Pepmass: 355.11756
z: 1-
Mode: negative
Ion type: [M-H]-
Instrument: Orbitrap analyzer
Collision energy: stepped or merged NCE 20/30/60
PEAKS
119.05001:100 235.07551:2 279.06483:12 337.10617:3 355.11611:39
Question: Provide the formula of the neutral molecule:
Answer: C20H20O6
Question: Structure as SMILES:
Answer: CC(C)(O)C1Oc2cc3c(cc2C1O)C(=O)CC(c1ccc(O)cc1)O3
